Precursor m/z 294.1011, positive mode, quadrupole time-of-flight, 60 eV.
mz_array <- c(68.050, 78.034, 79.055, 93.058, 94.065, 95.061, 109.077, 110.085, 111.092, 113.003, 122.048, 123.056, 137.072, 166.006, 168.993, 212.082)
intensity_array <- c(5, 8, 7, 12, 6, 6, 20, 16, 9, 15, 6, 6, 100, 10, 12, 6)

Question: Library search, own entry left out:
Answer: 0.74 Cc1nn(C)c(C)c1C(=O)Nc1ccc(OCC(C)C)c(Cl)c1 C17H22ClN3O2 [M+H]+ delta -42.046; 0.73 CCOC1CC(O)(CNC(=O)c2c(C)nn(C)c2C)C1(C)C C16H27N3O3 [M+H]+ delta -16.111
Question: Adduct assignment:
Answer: [M+H]+
Question: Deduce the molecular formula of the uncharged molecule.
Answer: C14H16ClN3O2
Question: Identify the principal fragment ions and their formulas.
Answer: 137.072 C7H9N2O+, 110.085 C6H10N2+, 109.077 C6H9N2+
Question: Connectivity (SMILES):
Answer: COc1ccc(Cl)cc1NC(=O)c1c(C)nn(C)c1C
